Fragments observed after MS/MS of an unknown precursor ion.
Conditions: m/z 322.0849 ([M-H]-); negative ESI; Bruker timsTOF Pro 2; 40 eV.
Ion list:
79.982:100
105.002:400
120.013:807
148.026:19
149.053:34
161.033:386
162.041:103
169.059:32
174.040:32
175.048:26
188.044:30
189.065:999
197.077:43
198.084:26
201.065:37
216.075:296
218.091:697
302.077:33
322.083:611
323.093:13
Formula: C12H16F3N3O2S
Smiles: O=S(=O)(C1CC1)N1CCC(c2ncc(C(F)(F)F)[nH]2)CC1
